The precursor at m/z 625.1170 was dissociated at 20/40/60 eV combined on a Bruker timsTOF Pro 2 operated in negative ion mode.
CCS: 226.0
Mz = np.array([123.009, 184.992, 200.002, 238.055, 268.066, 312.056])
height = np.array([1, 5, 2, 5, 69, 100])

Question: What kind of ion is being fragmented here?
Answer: [2M-H]-
Question: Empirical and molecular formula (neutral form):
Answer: C13H15NO6S
Question: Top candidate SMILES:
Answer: CC1CN(S(=O)(=O)c2cccc3c2OCO3)CC1C(=O)O
